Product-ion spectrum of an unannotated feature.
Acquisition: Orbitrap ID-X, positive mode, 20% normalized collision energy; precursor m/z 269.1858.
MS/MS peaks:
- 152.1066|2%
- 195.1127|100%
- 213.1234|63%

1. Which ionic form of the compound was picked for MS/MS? [M+H]+
2. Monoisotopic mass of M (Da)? 268.1787
3. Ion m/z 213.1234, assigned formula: C10H17N2O3+
4. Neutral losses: C4H8 (butene) to 213.1234
5. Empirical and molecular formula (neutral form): C14H24N2O3
6. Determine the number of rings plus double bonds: 4
7. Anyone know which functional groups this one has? lactam, carbamate, piperidine
8. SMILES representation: CC(C)(C)OC(=O)N1CCC2(CCCNC2=O)CC1
